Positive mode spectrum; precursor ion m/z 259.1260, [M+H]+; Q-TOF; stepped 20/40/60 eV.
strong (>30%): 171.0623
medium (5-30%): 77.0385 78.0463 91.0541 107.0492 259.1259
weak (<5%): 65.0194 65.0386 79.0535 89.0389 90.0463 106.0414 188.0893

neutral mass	258.1180
formula	C12H16F2N2O2
diagnostic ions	91.0541 = benzyl/tropylium, 77.0385 = phenyl
groups	urea; benzene ring
smiles	CCNC(=O)NCc1cccc(OCC(F)F)c1
